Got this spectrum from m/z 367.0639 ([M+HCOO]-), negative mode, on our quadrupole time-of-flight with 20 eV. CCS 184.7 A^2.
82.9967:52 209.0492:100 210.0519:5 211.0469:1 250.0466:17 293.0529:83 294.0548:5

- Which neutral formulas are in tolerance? C14H15ClN4OS (+0.6 ppm), C20H7FN4 (+0.7 ppm), C11H19ClN4OS2 (-9.9 ppm); 94 CHNOPSFCl formulas within 10 ppm
- Assigned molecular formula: C14H15ClN4OS
- Identify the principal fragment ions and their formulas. 209.0492 C10H10ClN2O-
- Key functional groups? urea; benzene ring; aryl chloride
- Tentative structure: CC(NC(=O)N1CCc2cc(Cl)ccc2C1)c1csnn1
